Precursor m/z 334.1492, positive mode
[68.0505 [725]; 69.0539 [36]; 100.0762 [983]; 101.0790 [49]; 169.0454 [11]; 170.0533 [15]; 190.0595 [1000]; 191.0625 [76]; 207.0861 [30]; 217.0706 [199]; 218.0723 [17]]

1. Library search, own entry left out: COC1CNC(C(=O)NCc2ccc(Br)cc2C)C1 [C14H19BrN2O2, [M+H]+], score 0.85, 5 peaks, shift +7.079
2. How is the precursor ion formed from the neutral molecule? [M+H]+
3. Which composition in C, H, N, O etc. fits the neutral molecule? C13H18F3N5O2
4. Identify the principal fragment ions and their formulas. 190.0595 C7H7F3N3+; 100.0762 C5H10NO+; 68.0505 C4H6N+
5. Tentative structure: COC1CNC(C(=O)NCCNc2nccc(C(F)(F)F)n2)C1
6. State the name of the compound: (2S,4S)-4-methoxy-N-(2-{[4-(trifluoromethyl)pyrimidin-2-yl]amino}ethyl)pyrrolidine-2-carboxamide
7. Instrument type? Bruker timsTOF Pro 2
8. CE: 40 eV
9. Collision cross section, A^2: 170.2
